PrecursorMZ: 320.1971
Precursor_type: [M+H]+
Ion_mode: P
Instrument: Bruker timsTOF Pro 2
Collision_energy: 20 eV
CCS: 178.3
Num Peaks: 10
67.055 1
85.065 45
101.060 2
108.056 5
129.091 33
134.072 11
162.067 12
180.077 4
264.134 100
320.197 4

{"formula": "C17H25N3O3", "smiles": "CC(OCC1CCCO1)C(=O)Nc1cc(C#N)cn1C(C)(C)C"}
